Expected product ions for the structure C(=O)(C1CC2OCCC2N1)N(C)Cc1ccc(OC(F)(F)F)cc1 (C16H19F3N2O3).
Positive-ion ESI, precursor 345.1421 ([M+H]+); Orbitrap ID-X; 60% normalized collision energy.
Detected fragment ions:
strong (>30%): 94.065 [C6H8N+] 112.075 [C6H10NO+]
medium (5-30%): 95.049 [C6H7O+] 175.037 [C8H6F3O+]
weak (<5%): 67.054 [C5H7+] 84.080 [C5H10N+] 109.044
